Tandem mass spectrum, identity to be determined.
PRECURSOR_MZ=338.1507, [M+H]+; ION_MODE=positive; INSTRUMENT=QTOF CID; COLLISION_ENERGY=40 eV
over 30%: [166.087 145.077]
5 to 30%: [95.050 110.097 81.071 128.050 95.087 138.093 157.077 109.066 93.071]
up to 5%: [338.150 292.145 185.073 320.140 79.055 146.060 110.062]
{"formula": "C19H19N3O3", "smiles": "O=C1C2CCCCC2C(=O)N1CC(=O)Nc1ccc2ccccc2n1"}
